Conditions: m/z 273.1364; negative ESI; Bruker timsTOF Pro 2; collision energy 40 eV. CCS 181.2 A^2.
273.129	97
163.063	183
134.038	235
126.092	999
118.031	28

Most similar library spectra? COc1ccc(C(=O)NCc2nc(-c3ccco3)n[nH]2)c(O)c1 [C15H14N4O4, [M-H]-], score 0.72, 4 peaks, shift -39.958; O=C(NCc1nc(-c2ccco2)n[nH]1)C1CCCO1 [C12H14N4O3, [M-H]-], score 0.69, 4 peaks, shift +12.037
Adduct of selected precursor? [M-H]-
Elemental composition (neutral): C14H18N4O2
Parent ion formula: C14H17N4O2-
What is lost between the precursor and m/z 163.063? C7H10O
Propose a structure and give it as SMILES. O=C(NCc1nc(-c2ccco2)n[nH]1)C1CCCCC1
